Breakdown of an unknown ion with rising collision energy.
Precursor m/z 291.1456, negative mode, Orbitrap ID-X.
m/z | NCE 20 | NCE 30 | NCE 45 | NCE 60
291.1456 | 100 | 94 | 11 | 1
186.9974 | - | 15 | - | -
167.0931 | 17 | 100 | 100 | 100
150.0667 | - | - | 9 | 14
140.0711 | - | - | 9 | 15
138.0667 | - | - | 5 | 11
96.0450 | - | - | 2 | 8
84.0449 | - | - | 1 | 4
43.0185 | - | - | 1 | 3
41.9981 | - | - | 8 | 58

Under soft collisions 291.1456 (C14H19N4O3-) leads; under hard collisions 167.0931 (C7H11N4O-) leads.
Q: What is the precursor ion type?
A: [M-H]-
Q: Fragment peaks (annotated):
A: 167.0931 C7H11N4O-, 150.0667 C7H8N3O-, 140.0711 C7H10NO2-, 138.0667 C6H8N3O-, 41.9981 CNO-
Q: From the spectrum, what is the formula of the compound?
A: C14H20N4O3
Q: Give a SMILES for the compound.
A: O=C(C1CC2CCC1O2)N1CCC(c2n[nH]c(=O)[nH]2)CC1
